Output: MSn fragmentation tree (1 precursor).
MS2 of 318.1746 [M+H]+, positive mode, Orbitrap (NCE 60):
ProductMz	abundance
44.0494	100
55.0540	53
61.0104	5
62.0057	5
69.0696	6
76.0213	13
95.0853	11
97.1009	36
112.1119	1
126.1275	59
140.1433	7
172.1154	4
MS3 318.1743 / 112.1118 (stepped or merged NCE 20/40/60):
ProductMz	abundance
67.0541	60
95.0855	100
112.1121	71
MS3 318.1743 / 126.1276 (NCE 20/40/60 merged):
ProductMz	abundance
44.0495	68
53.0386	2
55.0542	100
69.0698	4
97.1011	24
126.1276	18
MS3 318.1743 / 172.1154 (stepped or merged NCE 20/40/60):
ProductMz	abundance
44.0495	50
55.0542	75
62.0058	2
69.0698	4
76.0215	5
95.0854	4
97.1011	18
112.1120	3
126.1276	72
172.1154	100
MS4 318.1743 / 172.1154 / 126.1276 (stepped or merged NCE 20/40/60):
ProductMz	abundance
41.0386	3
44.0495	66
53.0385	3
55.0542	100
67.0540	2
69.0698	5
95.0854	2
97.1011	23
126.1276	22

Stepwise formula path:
C16H24N5S+, minus C9H10N4S gives C7H14N+
C16H24N5S+, minus C8H8N4S gives C8H16N+
C16H24N5S+, minus C7H6N4 gives C9H18NS+, minus CH2S gives C8H16N+
{"formula": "C16H23N5S", "smiles": "c1cccc(-n2nnnc2SCCNCC2CCCCC2)c1"}
